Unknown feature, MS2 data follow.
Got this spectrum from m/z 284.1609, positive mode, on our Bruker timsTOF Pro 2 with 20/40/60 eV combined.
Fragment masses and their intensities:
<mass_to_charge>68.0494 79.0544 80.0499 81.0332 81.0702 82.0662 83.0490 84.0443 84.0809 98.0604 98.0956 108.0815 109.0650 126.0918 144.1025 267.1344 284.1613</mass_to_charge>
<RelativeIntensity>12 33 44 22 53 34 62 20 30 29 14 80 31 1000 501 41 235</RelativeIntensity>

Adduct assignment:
[M+H]+
Formula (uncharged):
C13H21N3O4
Which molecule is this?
2-(1-{[(1r,3r)-3-carbamoylcyclobutyl]carbamoyl}piperidin-3-yl)acetic acid
Structure, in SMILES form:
C1CCN(C(=O)NC2CC(C(N)=O)C2)CC1CC(=O)O
